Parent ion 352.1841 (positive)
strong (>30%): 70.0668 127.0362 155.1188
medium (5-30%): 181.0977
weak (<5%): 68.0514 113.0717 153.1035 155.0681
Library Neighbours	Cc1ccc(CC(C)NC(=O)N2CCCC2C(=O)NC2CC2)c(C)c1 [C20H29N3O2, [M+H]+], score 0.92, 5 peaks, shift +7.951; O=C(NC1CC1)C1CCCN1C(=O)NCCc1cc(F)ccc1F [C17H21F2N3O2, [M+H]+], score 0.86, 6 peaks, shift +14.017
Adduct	[M+H]+
Formula	C18H23F2N3O2
Precursor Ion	C18H24F2N3O2+
Fragments	155.1188 C8H15N2O+; 127.0362 C7H5F2+; 70.0668 C4H8N+
Groups	amide, urea, benzene ring, pyrrolidine, aryl fluoride
Smiles	CCC(NC(=O)N1CCCC1C(=O)NC1CC1)c1cc(F)ccc1F
Instrument	Bruker timsTOF Pro 2
Collision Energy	40 eV
Ccs	187.1
